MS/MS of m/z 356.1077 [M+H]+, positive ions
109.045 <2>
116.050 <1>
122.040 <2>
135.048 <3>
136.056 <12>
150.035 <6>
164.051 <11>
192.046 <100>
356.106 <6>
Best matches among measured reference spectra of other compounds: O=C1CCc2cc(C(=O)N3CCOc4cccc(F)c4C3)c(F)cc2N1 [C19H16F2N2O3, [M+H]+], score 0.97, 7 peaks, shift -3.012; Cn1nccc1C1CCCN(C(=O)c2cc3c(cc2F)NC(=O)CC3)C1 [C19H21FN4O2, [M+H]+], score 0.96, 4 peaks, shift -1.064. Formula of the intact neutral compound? C15H18FN3O4S. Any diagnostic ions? 109.045 = fluorobenzyl. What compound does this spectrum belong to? 1-(7-fluoro-2-oxo-1,2,3,4-tetrahydroquinoline-6-carbonyl)-N-methylpyrrolidine-3-sulfonamide. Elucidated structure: c1c2c(cc(F)c1C(=O)N1CCC(S(=O)(=O)NC)C1)NC(=O)CC2. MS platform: Bruker timsTOF Pro 2. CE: stepped 20/40/60 eV. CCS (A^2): 179.4.
